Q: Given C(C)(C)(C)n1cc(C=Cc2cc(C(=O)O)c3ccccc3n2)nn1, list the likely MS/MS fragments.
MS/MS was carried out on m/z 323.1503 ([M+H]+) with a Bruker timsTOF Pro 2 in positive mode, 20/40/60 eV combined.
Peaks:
166.065 [22.6] = C12H8N+, 167.073 [60.7], 192.069 [21.6], 193.076 [32.8], 212.071 [23.3],
221.071 [16.7], 239.082 [100.0], 267.088 [25.0] = C14H11N4O2+, 323.151 [51.4] = C18H19N4O2+
